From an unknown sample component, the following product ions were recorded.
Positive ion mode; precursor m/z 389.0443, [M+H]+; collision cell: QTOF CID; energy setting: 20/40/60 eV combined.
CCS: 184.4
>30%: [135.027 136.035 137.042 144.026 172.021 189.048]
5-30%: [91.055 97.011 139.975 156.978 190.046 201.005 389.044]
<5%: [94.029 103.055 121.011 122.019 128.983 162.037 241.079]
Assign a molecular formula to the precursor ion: C15H15F2N2O4S2+. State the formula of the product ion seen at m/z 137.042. C8H9S+. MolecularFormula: C15H14F2N2O4S2. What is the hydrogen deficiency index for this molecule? 9. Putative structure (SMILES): CC1CC(NC(=O)c2ccc(OC(F)F)cn2)c2ccsc2S1(=O)=O.
